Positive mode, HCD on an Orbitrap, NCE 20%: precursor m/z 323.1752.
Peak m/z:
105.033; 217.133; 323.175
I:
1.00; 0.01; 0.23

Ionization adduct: [M+H]+
Which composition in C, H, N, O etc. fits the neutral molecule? C20H22N2O2
Anyone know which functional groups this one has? amide; benzene ring; piperazine
Putative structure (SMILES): CC1CN(C(=O)c2ccccc2)C(C)CN1C(=O)c1ccccc1
